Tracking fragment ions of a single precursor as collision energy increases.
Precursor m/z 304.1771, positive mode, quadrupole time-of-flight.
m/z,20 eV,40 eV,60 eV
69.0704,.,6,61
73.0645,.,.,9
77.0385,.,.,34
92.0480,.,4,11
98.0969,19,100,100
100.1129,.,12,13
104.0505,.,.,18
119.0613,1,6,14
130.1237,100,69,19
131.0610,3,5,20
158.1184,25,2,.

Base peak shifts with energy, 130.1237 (C7H16NO+) first, then 98.0969 (C6H12N+) at the top of the ramp.
ADDUCT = [M+H]+
FRAGMENTS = 158.1184 C8H16NO2+; 130.1237 C7H16NO+; 104.0505 C7H6N+; 100.1129 C6H14N+; 98.0969 C6H12N+; 77.0385 C6H5+; 69.0704 C5H9+
FORMULA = C15H21N5O2
SMILES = COC(=O)C(NCc1nnnn1-c1ccccc1)C(C)(C)C
